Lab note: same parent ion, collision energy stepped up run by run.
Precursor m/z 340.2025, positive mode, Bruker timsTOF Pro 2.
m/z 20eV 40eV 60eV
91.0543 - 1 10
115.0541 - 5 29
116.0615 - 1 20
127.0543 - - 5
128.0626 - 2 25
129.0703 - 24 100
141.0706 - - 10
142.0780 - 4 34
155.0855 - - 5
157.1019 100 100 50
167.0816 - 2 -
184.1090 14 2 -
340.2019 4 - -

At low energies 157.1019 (C12H13+) dominates the spectrum; 129.0703 (C10H9+) does so at high energies.
Adduct: [M+H]+
Fragments: 184.1090 C8H14N3O2+; 157.1019 C12H13+; 142.0780 C11H10+; 141.0706 C11H9+; 129.0703 C10H9+; 128.0626 C10H8+; 116.0615 C9H8+; 115.0541 C9H7+
Formula: C20H25N3O2
Smiles: O=C1NC(=O)C2(CCC(NC3CC4CCCc5cccc3c54)CC2)N1
Name: 8-[(1,2,2a,3,4,5-hexahydroacenaphthylen-1-yl)amino]-1,3-diazaspiro[4.5]decane-2,4-dione
